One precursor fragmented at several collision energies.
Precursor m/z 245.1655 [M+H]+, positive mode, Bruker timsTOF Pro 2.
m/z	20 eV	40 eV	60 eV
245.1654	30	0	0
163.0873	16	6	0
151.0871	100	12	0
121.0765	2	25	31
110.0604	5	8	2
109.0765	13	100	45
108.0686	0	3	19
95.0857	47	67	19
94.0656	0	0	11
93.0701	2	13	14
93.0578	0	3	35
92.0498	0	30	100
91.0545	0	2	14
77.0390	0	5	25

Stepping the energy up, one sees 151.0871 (C8H11N2O+) lose its lead to 92.0498 (C6H6N+).
{"formula": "C15H20N2O", "smiles": "CC(=O)Nc1cccc(NC2CCCC3CC32)c1"}
